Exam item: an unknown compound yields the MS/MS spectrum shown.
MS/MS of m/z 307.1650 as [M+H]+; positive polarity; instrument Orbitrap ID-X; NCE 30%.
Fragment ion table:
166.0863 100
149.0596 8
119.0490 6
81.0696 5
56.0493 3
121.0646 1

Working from [M+H]+: M = 307.1650 - 1.0073 = 306.1577 Da.
Got 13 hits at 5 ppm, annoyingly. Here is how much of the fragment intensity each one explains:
C16H22N2O4 -0.8 ppm, 100%
C10H23N6O3P +2.6 ppm, 89%
C7H21F3N8S +5.0 ppm, 90%
m/z 119.0490 fits C8H7O+ from C16H22N2O4 but has no sub-formula in C7H21F3N8S.
The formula C16H22N2O4 best accounts for the observed fragments, at -0.8 ppm and RDBE 7.
Taking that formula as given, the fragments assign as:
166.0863 C9H12NO2+, loss of C7H11NO2
149.0596 C9H9O2+, loss of C7H14N2O2
119.0490 C8H7O+, loss of C8H16N2O3
81.0696 C6H9+, loss of C10H14N2O4
Assign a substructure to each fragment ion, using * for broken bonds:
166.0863 *NCC1COc2ccccc2O1
149.0596 *CC1COc2ccccc2O1
81.0696 *C1CCC(*)CC1
ID: O=C(NCC1COc2ccccc2O1)NC1CCC(O)CC1  FORMULA: C16H22N2O4
